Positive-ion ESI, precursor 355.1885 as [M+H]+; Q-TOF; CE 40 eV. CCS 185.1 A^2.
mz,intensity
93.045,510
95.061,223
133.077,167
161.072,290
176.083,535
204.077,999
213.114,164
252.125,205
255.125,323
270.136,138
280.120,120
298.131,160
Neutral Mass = 354.1804
Precursor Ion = C18H23N6O2+
Formula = C18H22N6O2
Smiles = c1cc(C)nc(C(=O)NC2CCC(=O)N(C3CC3)C2c2nccn2C)n1
Name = N-[(2R,3R)-1-cyclopropyl-2-(1-methyl-1H-imidazol-2-yl)-6-oxopiperidin-3-yl]-4-methylpyrimidine-2-carboxamide
